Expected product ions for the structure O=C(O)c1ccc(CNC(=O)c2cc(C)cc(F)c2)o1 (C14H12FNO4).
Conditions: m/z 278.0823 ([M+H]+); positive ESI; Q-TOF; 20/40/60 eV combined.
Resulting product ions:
(69.033, 5) [C4H5O+]
(79.018, 34) [C5H3O+]
(83.029, 7)
(97.029, 23) [C5H5O2+]
(109.045, 37) [C7H6F+]
(125.024, 100) [C6H5O3+]
(136.056, 4) [C8H7FN+]
(137.040, 80) [C8H6FO+]
(166.066, 3) [C9H9FNO+]
(260.072, 47) [C14H11FNO3+]
(278.083, 2) [C14H13FNO4+]
